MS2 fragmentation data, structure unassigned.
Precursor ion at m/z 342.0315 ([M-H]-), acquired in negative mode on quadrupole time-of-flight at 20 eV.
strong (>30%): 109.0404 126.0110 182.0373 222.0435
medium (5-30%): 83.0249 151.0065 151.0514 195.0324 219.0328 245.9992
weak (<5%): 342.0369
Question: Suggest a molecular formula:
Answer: C13H14ClN3O4S
Question: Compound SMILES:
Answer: Clc1ccc(NC(=O)C(C)S(=O)(=O)Cc2noc(C)n2)cc1
